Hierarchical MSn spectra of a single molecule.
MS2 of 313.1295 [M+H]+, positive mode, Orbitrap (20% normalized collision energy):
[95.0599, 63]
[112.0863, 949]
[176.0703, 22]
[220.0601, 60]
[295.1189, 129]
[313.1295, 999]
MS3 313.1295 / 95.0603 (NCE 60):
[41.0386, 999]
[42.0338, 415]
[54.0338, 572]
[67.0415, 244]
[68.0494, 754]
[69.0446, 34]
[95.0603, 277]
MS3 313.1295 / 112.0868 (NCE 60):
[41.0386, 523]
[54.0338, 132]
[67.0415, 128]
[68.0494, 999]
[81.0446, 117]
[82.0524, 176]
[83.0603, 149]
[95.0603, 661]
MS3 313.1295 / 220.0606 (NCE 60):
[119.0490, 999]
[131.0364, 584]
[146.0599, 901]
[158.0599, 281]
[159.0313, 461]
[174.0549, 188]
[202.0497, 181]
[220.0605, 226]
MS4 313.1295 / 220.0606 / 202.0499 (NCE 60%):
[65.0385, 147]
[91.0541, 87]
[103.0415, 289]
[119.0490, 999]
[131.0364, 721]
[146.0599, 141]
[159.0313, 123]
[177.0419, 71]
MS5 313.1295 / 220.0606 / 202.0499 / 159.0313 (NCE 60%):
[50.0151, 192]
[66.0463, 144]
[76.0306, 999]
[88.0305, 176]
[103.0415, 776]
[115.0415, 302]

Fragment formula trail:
C16H17N4O3+, minus C11H10N2O3 gives C5H7N2+
C16H17N4O3+, minus C11H7NO3 gives C5H10N3+
- Based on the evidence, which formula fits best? C16H16N4O3
- In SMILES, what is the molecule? COc1ccc2c(=O)c(C(=O)NCCc3cnc[nH]3)c[nH]c2c1
